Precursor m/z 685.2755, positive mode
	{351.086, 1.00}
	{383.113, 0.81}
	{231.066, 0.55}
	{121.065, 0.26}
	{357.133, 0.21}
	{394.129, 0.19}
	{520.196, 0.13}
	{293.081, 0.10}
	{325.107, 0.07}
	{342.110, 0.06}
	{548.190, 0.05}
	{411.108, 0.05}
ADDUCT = [M+H]+
FORMULA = C38H40N2O10
INSTRUMENT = Orbitrap ID-X
COLLISION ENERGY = NCE 30
